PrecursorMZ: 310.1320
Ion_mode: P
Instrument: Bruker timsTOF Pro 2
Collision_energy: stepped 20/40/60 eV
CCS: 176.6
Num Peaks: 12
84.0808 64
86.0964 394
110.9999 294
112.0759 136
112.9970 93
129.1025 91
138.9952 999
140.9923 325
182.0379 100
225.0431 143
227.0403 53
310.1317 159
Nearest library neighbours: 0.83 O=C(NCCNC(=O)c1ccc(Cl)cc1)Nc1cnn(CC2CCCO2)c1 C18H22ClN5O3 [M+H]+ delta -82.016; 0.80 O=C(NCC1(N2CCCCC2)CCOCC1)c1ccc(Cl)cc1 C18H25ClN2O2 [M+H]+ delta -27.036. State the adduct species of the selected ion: [M+H]+. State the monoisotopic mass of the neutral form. 309.1244. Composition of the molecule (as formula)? C15H20ClN3O2. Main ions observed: 225.0431 C10H10ClN2O2+; 138.9952 C7H4ClO+; 112.0759 C6H10NO+; 110.9999 C6H4Cl+; 86.0964 C5H12N+. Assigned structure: C=C(C)CN(C)C(=O)NCCNC(=O)c1ccc(Cl)cc1.
